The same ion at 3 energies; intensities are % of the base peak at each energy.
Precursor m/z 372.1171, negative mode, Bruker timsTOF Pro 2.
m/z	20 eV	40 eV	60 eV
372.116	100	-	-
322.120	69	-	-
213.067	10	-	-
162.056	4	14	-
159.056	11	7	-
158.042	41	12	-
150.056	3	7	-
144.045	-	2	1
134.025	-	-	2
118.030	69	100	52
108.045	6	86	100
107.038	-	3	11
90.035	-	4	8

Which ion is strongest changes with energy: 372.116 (C19H16F2N3O3-) at the low end, 108.045 (C6H6NO-) at the high end.
{"adduct": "[M-H]-", "formula": "C19H17F2N3O3", "smiles": "O=C(CCCc1nc(-c2ccccc2)no1)Nc1ccccc1OC(F)F"}
